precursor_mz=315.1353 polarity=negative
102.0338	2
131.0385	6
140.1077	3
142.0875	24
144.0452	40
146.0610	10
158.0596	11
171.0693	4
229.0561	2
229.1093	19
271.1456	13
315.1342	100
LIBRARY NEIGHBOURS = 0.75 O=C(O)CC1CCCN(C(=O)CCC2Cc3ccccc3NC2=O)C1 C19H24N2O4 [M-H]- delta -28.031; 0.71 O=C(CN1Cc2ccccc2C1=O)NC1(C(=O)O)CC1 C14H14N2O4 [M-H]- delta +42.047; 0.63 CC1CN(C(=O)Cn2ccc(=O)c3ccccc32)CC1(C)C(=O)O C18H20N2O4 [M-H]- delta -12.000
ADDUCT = [M-H]-
CANDIDATE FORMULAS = C17H20N2O4 (+0.9 ppm), C13H27F2O2PS (-3.7 ppm), C18H21FN2S (+5.2 ppm); 47 CHNOPSFCl formulas within 10 ppm
FORMULA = C17H20N2O4
FRAGMENTS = 229.1093 C14H15NO2-, 144.0452 C9H6NO-, 142.0875 C7H12NO2-
GROUPS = carboxylic acid, amide, lactam, benzene ring, piperidine
SMILES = O=C(O)CC1CCN(C(=O)CN2Cc3ccccc3C2=O)CC1
INSTRUMENT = Bruker timsTOF Pro 2
COLLISION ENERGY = 20/40/60 eV combined
CCS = 182.2
